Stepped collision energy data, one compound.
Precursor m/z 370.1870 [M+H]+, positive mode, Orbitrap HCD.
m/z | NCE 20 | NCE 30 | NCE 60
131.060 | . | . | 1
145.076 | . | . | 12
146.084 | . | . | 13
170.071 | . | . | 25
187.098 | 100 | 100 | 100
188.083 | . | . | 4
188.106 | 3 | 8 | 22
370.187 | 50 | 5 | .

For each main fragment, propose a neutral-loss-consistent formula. 187.098 C10H11N4+; 170.071 C10H8N3+
State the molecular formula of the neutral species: C19H23N5O3
Compound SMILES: COc1cc(NCc2ccc3nc(N)nc(N)c3c2C)cc(OC)c1OC
Name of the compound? trimetrexate
